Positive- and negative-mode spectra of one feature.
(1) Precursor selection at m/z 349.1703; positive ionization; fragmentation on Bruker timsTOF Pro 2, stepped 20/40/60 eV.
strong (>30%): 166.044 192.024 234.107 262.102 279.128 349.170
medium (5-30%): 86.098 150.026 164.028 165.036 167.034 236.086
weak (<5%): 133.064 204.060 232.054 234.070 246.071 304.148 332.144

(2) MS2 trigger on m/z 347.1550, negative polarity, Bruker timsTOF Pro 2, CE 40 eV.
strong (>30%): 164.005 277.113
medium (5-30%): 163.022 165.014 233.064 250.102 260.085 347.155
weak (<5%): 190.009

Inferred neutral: 348.1630 from 349.1703 as [M+H]+; 348.1623 from 347.1550 as [M-H]-
1. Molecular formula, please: C17H24N4O2S
2. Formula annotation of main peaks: from the [M-H]- precursor, 277.113 C13H17N4OS-, 260.085 C13H14N3OS-, 250.102 C12H16N3OS-, 190.009 C8H4N3OS-
3. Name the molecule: 2-amino-N-(2-butanamido-1,3-benzothiazol-6-yl)-2-methylpentanamide
4. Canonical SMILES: CCCC(=O)Nc1nc2ccc(NC(=O)C(C)(N)CCC)cc2s1
